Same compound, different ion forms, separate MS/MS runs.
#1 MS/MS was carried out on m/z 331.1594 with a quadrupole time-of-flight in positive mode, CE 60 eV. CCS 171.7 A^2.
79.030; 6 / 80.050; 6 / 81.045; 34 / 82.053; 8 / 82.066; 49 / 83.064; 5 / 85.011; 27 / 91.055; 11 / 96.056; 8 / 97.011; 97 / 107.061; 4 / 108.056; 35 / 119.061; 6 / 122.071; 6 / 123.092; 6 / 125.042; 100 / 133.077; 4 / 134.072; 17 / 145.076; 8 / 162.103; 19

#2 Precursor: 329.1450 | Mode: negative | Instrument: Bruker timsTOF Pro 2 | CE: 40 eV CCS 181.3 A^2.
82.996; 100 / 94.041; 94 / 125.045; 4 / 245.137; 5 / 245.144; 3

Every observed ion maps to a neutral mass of 330.1521 from 331.1594 as [M+H]+; 330.1523 from 329.1450 as [M-H]-.
Proposed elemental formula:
C17H22N4OS
What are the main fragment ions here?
from the [M-H]- precursor, 94.041 C4H4N3-, 82.996 C4H3S-
Please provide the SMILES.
CC(C)(NC(=O)C1CCN(c2cnccn2)CC1)c1cccs1
